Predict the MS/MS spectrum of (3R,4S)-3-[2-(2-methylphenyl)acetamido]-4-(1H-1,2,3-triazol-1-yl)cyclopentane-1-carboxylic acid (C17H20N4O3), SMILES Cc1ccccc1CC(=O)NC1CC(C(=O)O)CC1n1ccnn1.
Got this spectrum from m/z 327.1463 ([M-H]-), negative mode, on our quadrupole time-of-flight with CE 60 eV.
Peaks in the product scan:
strong (>30%): 68.0247 123.0934
medium (5-30%): 81.0451 131.0504
weak (<5%): 105.0699 121.0772 126.0550 149.0723
